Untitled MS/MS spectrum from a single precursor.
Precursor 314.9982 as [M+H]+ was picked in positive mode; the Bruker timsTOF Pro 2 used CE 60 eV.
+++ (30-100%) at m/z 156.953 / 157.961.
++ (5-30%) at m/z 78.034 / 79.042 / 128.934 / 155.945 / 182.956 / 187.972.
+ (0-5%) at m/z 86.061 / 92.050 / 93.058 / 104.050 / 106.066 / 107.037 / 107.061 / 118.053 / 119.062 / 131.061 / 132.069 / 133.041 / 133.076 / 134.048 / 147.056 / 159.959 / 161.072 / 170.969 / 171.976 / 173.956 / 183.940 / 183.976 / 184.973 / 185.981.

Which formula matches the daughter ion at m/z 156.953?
C5H4BrN+
Composition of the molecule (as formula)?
C11H11BrN2O4
Output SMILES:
O=C(O)C1CN(C(=O)c2ccncc2Br)CCO1
